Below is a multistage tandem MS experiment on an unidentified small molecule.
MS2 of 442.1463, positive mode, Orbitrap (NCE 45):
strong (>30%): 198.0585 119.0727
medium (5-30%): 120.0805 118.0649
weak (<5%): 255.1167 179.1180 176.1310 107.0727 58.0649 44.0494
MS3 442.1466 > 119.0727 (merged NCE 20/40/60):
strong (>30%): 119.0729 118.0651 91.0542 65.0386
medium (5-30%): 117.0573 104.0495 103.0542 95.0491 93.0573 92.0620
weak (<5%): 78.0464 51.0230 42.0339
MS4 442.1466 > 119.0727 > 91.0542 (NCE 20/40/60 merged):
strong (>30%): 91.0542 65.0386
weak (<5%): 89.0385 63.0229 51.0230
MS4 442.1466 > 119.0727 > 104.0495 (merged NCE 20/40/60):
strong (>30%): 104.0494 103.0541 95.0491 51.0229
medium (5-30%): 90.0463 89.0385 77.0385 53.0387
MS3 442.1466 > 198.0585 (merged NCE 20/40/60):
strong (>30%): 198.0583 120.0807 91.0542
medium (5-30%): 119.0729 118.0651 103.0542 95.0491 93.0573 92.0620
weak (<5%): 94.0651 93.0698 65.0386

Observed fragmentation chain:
C19H28N3O5S2+ -(C11H19N2O5S2)-> C8H9N+ -(CH2N)-> C7H7+
C19H28N3O5S2+ -(C11H19N2O5S2)-> C8H9N+ -(CH3)-> C7H6N+
C19H28N3O5S2+ -(C10H16N2O3S)-> C9H12NO2S+
Adduct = [M+H]+
Formula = C19H27N3O5S2
Class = Sulfanilides
Smiles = CN(CCOc1ccc(NS(C)(=O)=O)cc1)CCc1ccc(NS(C)(=O)=O)cc1
Name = Dofetilide
